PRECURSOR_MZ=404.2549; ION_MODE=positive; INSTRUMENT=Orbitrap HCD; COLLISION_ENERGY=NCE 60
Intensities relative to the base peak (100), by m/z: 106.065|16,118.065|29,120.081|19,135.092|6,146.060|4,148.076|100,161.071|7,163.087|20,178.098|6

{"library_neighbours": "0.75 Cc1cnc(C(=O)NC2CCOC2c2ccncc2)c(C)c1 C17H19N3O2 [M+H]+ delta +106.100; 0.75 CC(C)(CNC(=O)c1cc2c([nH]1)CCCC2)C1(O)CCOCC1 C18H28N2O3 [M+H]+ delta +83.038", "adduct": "[M+H]+", "formula": "C22H33N3O4", "fragments": "163.087 C9H11N2O+, 148.076 C9H10NO+, 120.081 C8H10N+, 118.065 C8H8N+, 106.065 C7H8N+", "smiles": "C(=O)(CCc1ccc(CNC(C(=O)OC2CCCC2)C2CCCCC2)cn1)NO", "name": "HDAC-IN-3"}
